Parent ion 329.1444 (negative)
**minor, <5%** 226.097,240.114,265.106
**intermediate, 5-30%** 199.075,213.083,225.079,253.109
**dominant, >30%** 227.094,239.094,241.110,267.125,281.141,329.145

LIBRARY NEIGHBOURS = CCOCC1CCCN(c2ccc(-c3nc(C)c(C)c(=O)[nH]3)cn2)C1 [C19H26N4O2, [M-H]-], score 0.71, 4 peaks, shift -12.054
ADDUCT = [M-H]-
NEUTRAL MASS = 330.1514
FORMULA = C17H22N4OS
PRECURSOR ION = C17H21N4OS-
FRAGMENTS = 267.125 C15H15N4O-; 239.094 C13H11N4O-; 227.094 C12H11N4O-
GROUPS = thioether; pyridine; pyrrolidine; pyrimidine
SMILES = CSCC1CCN(c2ccc(-c3nc(C)c(C)c(=O)[nH]3)cn2)C1
INSTRUMENT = Bruker timsTOF Pro 2
COLLISION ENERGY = 40 eV
CCS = 194.3
